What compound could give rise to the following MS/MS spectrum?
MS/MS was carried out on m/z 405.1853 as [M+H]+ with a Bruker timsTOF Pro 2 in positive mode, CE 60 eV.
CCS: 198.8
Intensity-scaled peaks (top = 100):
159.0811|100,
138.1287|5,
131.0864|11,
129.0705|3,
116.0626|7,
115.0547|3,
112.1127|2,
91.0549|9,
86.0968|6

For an [M+H]+ ion, the uncharged species has mass 405.1853 - 1.0073 = 404.1780 Da.
126 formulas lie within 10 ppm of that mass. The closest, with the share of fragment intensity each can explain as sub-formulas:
C22H24N6S -0.7 ppm, 100%
C23H30Cl2N2 -1.4 ppm, 100%
C21H28N2O4S +2.6 ppm, 100%
Fragment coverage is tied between C21H28N2O4S and C22H24N6S; the assignment is C21H28N2O4S (+2.6 ppm, RDBE 9).
The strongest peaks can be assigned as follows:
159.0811 C11H11O+, loss of C10H18N2O3S
138.1287 C9H16N+, loss of C12H13NO4S
131.0864 C10H11+, loss of C11H18N2O4S
116.0626 C9H8+, loss of C12H21N2O4S
115.0547 C9H7+, loss of C12H22N2O4S
91.0549 C7H7+, loss of C14H22N2O4S
86.0968 C5H12N+, loss of C16H17NO4S
Annotated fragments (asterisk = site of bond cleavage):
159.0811 *Cc1coc2c(C)c(C)ccc12
86.0968 *N1CCCCC1
Result: 2-(6,7-dimethyl-1-benzofuran-3-yl)-N-[1,1-dioxo-4-(piperidin-1-yl)-1lambda6-thiolan-3-yl]acetamide | C21H28N2O4S | c12ccc(C)c(C)c1occ2CC(=O)NC1CS(=O)(=O)CC1N1CCCCC1
Caveat: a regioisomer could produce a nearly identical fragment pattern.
